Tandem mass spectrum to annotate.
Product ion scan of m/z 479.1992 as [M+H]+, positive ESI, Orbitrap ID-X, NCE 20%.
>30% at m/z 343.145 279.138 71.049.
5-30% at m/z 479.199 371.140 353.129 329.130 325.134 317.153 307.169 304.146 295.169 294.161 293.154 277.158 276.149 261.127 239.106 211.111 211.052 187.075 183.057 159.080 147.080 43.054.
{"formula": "C26H32ClFO5", "class": "Lipids and lipid-like molecules > Steroids and steroid derivatives > Pregnane steroids", "groups": "ester, ketone, steroid-type tetracycle", "smiles": "CCCC(=O)OC1(C(=O)CCl)C(C)CC2C3CCC4=CC(=O)C=CC4(C)C3(F)C(=O)CC21C", "name": "clobetasone butyrate"}
